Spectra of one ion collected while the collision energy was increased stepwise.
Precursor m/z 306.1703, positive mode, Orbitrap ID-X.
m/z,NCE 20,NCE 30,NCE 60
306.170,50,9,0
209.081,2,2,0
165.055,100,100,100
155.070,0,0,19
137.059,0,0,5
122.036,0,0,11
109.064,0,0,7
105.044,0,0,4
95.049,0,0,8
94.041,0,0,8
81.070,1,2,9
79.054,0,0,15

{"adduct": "[M+H]+", "fragments": "165.055 C9H9O3+, 122.036 C7H6O2+, 79.054 C6H7+", "formula": "C17H23NO4", "smiles": "N1(C(=O)c2ccc(OC)c(OC)c2)CCOC2CCCCC21"}
